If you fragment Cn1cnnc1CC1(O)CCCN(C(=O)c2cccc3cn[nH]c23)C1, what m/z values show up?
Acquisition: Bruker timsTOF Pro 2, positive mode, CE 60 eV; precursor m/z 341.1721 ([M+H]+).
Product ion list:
145.0403	100
117.0455	95
90.0344	67
96.0817	12
98.0713	7
84.0555	3
Ion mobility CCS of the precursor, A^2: 176.6
